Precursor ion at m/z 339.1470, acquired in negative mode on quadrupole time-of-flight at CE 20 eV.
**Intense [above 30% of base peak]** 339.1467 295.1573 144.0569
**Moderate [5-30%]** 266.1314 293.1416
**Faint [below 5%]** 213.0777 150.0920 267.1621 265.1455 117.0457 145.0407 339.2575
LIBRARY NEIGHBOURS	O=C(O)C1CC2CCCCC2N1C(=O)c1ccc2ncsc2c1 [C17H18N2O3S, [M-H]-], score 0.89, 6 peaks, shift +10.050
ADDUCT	[M-H]-
NEUTRAL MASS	340.1535
FORMULA	C18H20N4O3
FRAGMENTS	295.1573 C17H19N4O-; 293.1416 C17H17N4O-; 266.1314 C16H16N3O-; 213.0777 C11H9N4O-; 150.0920 C9H12NO-; 144.0569 C8H6N3-
NAME	1-[4-(1H-1,2,4-triazol-1-yl)benzoyl]-octahydro-1H-indole-2-carboxylic acid
SMILES	O=C(O)C1CC2CCCCC2N1C(=O)c1ccc(-n2cncn2)cc1
